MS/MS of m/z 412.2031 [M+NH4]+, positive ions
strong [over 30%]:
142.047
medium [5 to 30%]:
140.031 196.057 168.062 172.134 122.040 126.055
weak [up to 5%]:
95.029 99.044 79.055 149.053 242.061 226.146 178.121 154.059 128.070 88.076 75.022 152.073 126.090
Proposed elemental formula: C20H24F2N2O4
Formula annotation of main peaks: 196.057 C10H8F2NO+; 172.134 C9H18NO2+; 168.062 C9H8F2N+; 142.047 C7H6F2N+; 140.031 C7H4F2N+; 126.055 C6H8NO2+; 122.040 C7H5FN+; 95.029 C6H4F+
Identify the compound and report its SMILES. O=C(C1CC(=O)N(c2c(F)cccc2F)C1)N1CCOCC2(CCOCC2)C1
MS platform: Bruker timsTOF Pro 2
Collision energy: 60 eV
Collision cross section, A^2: 282.5
